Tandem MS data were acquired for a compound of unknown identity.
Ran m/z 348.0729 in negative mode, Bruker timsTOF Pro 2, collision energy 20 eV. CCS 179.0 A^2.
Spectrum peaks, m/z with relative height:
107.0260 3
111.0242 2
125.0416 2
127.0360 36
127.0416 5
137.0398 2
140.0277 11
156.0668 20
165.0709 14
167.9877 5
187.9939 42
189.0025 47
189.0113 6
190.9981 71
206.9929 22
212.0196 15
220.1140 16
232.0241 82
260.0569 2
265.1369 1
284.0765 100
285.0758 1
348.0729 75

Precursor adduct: [M-H]-
Composition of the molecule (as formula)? C14H17F2NO5S
Functional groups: carboxylic acid; sulfonamide; benzene ring; morpholine; aryl fluoride
Structure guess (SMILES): Cc1cc(F)c(S(=O)(=O)N2CC(C)(C)OCC2C(=O)O)cc1F
